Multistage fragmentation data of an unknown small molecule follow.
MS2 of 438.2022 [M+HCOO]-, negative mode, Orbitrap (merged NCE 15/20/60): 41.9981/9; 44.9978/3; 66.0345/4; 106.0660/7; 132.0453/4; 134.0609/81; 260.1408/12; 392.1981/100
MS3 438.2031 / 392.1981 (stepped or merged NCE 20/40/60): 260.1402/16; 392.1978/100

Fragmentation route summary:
C24H28N3O5-, minus CH2O2 gives C23H26N3O3-
Q: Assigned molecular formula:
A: C23H27N3O3
Q: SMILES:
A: O=C(NC1CCN(C(=O)CCc2ccccc2)CC1)c1cc(C2CC2)[nH]c(=O)c1
